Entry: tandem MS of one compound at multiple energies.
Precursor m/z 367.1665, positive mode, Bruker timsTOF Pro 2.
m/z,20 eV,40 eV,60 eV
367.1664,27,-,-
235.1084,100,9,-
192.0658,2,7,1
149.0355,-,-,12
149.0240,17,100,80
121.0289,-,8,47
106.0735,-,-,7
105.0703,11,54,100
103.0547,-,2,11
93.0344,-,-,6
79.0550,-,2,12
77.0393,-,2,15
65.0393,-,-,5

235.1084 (C12H15N2O3+) rules the low-energy spectrum, and 105.0703 (C8H9+) rules the high-energy one.
Question: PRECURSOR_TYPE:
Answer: [M+H]+
Question: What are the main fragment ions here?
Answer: 235.1084 C12H15N2O3+; 149.0240 C8H5O3+; 121.0289 C7H5O2+; 105.0703 C8H9+; 103.0547 C8H7+; 79.0550 C6H7+; 77.0393 C6H5+
Question: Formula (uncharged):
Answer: C21H22N2O4
Question: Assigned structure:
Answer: Cc1ccccc1CC(=O)N1CCN(C(=O)c2ccc(C(=O)O)cc2)CC1
